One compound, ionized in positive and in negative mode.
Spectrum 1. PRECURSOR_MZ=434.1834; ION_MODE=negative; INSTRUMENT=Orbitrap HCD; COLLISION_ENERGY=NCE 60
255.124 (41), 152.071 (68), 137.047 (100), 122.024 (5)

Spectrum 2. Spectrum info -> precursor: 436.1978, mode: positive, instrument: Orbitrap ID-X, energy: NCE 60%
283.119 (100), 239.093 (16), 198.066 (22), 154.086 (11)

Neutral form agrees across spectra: 435.1907 from 434.1834 as [M-H]-, 435.1905 from 436.1978 as [M+H]+.
{"formula": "C23H25N5O4", "fragments": "from the [M+H]+ precursor, 283.119 C15H15N4O2+; 239.093 C13H11N4O+; 198.066 C11H8N3O+; 154.086 C8H12NO2+", "smiles": "C1CN(c2ccc(-c3cccc(NC(=O)Nc4cc(OC)cc(OC)c4)c3)nn2)CCO1", "name": "3-(3,5-DIMETHOXYPHENYL)-1-{3-[6-(MORPHOLIN-4-YL)PYRIDAZIN-3-YL]PHENYL}UREA"}
